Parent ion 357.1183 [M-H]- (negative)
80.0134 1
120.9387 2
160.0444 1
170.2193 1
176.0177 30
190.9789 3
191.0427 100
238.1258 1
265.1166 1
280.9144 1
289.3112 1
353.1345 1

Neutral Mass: 358.1253
Formula: C15H17F3N4O3
Precursor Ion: C15H16F3N4O3-
Smiles: COc1cc(C(F)(F)F)ncc1NC(=O)NC1CC(=O)N(C2CC2)C1
Instrument: Bruker timsTOF Pro 2
Collision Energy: 20 eV
Ccs: 194.3
